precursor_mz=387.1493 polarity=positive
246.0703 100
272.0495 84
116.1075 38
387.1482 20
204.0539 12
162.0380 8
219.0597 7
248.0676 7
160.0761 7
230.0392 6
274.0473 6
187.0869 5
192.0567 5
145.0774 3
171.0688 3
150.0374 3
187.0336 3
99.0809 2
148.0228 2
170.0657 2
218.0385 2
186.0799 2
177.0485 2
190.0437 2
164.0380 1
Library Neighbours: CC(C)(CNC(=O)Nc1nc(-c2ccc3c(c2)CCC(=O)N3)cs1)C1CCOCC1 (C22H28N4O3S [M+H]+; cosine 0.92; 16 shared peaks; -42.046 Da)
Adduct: [M+H]+
Candidate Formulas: C19H22N4O3S (+2.0 ppm), C18H27ClN2O3S (-2.8 ppm), C16H28F2O4S2 (+6.0 ppm); 122 CHNOPSFCl formulas within 10 ppm
Formula: C19H22N4O3S
Fragments: 272.0495 C13H10N3O2S+; 246.0703 C12H12N3OS+; 116.1075 C6H14NO+
Smiles: CC(NC(=O)Nc1nc(-c2ccc3c(c2)CCC(=O)N3)cs1)C1CCOC1
Instrument: Bruker timsTOF Pro 2
Collision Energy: 20/40/60 eV combined
Ccs: 198.9
